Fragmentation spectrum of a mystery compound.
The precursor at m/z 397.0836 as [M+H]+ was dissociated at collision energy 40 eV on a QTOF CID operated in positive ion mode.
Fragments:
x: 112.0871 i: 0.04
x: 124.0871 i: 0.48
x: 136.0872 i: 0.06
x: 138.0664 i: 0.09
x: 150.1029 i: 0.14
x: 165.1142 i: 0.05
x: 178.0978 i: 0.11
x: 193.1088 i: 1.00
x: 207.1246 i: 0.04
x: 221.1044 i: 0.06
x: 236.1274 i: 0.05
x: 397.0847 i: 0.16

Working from [M+H]+: M = 397.0836 - 1.0073 = 396.0763 Da.
221 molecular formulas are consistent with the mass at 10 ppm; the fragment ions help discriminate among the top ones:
C10H18Cl2N10OS +0.1 ppm, 100%
C11H15F3N8OS2 +0.2 ppm, 100%
C13H13FN8O4S -0.3 ppm, 100%
C17H18Cl2N4O3 +1.8 ppm, 100%
Result: C17H18Cl2N4O3 (+1.8 ppm, RDBE 10). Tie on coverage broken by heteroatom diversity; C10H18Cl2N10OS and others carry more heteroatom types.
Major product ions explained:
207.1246 C10H15N4O+, loss of C7H4Cl2O2
193.1088 C9H13N4O+, loss of C8H6Cl2O2
178.0978 C9H12N3O+, loss of C8H7Cl2NO2
165.1142 C8H13N4+, loss of C9H6Cl2O3
150.1029 C8H12N3+, loss of C9H7Cl2NO3
138.0664 C6H8N3O+, loss of C11H11Cl2NO2
136.0872 C7H10N3+, loss of C10H9Cl2NO3
124.0871 C6H10N3+, loss of C11H9Cl2NO3
112.0871 C5H10N3+, loss of C12H9Cl2NO3
Cleaved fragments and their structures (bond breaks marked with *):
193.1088 *NC1CCN(c2cc(C)nn2C)C1=O
178.0978 *C1CCN(c2cc(C)nn2C)C1=O
138.0664 *C(=O)N(*)c1cc(C)nn1C
136.0872 *CCN(*)c1cc(C)nn1C
Candidate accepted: Cc1cc(N2CCC(NC(=O)COc3ccc(Cl)c(Cl)c3)C2=O)n(C)n1, C17H18Cl2N4O3.
